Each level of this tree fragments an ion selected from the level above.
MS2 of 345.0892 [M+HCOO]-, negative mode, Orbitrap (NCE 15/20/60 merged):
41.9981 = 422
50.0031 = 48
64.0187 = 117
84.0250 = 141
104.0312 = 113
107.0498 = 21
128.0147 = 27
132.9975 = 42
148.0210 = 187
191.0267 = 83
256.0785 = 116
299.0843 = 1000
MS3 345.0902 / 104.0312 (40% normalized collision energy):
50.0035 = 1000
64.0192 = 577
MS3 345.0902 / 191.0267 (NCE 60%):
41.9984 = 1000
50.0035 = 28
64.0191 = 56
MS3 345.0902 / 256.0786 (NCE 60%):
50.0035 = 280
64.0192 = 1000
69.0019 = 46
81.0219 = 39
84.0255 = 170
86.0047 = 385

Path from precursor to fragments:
C14H15F2N2O6-, minus C10H11NO6 gives C4H4F2N-
C14H15F2N2O6-, minus C2H3NO3 gives C12H12F2NO3-
Molecular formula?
C13H14F2N2O4
Resolved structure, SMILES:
NC(=O)C(F)(F)C1(O)CN(C(=O)OCc2ccccc2)C1
